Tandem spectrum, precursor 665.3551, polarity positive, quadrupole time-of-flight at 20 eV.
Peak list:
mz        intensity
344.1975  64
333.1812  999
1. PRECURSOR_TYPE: [2M+H]+
2. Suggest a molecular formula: C18H24N2O4
